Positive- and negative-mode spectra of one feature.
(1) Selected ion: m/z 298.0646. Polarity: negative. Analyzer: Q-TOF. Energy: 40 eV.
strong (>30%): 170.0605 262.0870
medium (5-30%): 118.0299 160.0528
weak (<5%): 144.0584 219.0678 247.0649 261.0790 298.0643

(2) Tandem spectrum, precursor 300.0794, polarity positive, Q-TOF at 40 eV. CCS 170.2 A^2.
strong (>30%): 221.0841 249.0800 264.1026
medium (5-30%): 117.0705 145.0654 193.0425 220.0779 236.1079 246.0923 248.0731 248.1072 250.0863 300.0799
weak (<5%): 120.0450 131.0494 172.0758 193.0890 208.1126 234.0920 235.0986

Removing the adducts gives 299.0719 from 298.0646 as [M-H]-; 299.0721 from 300.0794 as [M+H]+.
FORMULA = C17H14ClNO2
FRAGMENTS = from the [M-H]- precursor, 262.0870 C17H12NO2-; 219.0678 C15H9NO-; 118.0299 C7H4NO-
SMILES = c1c(C=C(Cl)c2nc3ccccc3o2)cc(C)c(O)c1C
